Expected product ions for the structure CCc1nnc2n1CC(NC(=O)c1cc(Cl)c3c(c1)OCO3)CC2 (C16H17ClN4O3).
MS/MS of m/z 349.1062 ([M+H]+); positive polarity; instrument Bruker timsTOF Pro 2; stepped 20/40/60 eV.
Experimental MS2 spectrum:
- 349.1067: 100 C16H18ClN4O3+
- 182.9851: 75 C8H4ClO3+
- 168.1139: 15
- 154.9901: 26 C7H4ClO2+
- 150.1032: 39 C8H12N3+
- 124.0874: 5 C6H10N3+
- 111.0795: 6
- 98.9998: 18 C5H4Cl+
- 78.0342: 3 C5H4N+
CCS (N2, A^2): 184.1
